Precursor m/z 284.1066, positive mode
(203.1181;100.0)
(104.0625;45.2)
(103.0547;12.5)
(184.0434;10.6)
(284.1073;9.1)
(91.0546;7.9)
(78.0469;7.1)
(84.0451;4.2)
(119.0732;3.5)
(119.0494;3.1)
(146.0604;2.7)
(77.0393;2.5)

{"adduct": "[M+H]+", "candidate_formulas": "C12H17N3O3S (+0.9 ppm), C11H19ClFNO4 (+2.3 ppm), C10H22NO4PS (-4.9 ppm), C11H22ClNO3S (-5.5 ppm); 31 CHNOPSFCl formulas within 10 ppm", "formula": "C12H17N3O3S", "fragments": "203.1181 C12H15N2O+; 104.0625 C8H8+; 103.0547 C8H7+", "groups": "sulfonamide; urea; benzene ring", "name": "N-{[4-(sulfamoylmethyl)phenyl]methyl}azetidine-1-carboxamide", "smiles": "NS(=O)(=O)Cc1ccc(CNC(=O)N2CCC2)cc1", "instrument": "Bruker timsTOF Pro 2", "collision_energy": "stepped 20/40/60 eV", "ccs": "165.2"}
